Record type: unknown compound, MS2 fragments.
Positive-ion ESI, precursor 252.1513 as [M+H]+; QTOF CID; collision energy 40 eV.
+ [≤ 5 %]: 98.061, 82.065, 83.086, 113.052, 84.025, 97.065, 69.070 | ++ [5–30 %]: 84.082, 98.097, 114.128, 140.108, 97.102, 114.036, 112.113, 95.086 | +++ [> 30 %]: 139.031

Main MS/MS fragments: 140.108 C8H14NO+; 139.031 C6H4FN2O+; 114.128 C7H16N+; 98.097 C6H12N+; 84.082 C5H10N+
To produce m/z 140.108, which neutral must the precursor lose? C5H5FN2
What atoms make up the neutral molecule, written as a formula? C13H18FN3O
Unsaturation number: 6
Elucidated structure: CC1CCCN(C(=O)Nc2ccncc2F)CC1
